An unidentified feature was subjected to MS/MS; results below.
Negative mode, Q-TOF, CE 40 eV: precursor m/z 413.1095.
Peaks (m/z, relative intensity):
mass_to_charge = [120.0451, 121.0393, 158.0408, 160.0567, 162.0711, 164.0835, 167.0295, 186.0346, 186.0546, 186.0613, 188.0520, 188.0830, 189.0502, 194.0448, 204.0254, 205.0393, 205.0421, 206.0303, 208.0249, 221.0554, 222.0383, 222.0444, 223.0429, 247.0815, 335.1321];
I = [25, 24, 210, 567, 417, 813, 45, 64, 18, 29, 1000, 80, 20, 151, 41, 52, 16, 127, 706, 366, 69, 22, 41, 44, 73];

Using [M-H]-, the arithmetic 413.1095 + 1.0073 gives 414.1168 Da for M.
Within 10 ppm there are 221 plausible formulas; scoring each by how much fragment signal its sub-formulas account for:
C13H19FN10OS2 -0.2 ppm, 99%
C12H21ClF2N8O2S +0.7 ppm, 100%
C18H13F3N8O +0.8 ppm, 99%
C20H17ClF2N6 -0.9 ppm, 99%
C20H19FN4O3S +1.4 ppm, 100%
Parsimony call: C20H19FN4O3S (+1.4 ppm, RDBE 13) beats C12H21ClF2N8O2S, which covers the fragments equally but needs more heteroatom kinds.
Candidate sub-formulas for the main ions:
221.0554 C11H10FN2S-, loss of C9H8N2O3
208.0249 C10H7FNOS-, loss of C10H11N3O2
194.0448 C10H9FNS-, loss of C10H9N3O3
188.0830 C10H10N3O-, loss of C10H8FNO2S
164.0835 C8H10N3O-, loss of C12H8FNO2S
Parts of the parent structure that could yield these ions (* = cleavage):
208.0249 *n1c(-c2ccc(F)cc2)c(C)sc1=O
164.0835 *Nc1cc(C(=O)N(C)C)ccn1
Best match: Cc1sc(=O)n(CC(=O)Nc2cc(C(=O)N(C)C)ccn2)c1-c1ccc(F)cc1 [C20H19FN4O3S]
